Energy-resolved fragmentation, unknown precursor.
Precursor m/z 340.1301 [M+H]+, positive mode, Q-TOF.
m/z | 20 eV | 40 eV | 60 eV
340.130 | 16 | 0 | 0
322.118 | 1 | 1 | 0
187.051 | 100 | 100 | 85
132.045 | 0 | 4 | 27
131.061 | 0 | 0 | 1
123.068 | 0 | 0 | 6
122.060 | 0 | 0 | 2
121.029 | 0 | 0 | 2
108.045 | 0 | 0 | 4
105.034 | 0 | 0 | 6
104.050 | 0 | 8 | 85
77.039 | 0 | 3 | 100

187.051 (C10H7N2O2+) dominates at low energy and 77.039 (C6H5+) at high energy.
1. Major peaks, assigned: 187.051 C10H7N2O2+; 132.045 C8H6NO+; 104.050 C7H6N+; 77.039 C6H5+
2. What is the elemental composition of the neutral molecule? C18H17N3O4
3. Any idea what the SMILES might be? O(C)c1ccc(NC(=O)c2nn(-c3ccccc3)cc2O)cc1OC
